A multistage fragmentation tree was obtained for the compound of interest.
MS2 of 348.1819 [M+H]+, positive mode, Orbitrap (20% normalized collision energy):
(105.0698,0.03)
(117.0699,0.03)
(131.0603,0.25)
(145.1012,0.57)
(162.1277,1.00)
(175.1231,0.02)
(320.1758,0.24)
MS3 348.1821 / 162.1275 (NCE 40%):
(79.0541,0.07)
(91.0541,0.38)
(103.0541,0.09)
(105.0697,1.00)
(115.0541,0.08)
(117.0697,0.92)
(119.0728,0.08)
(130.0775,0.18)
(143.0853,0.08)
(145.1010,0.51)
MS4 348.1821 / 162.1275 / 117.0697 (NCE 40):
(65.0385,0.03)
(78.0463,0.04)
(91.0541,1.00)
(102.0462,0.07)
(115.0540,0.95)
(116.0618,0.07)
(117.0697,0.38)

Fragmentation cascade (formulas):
C20H22N5O+, minus C9H6N4O gives C11H16N+, minus C2H7N gives C9H9+
Neutral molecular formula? C20H21N5O. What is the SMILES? CCC1c2ccccc2CCN1C(=O)Cc1ccc(-n2cnnn2)cc1.
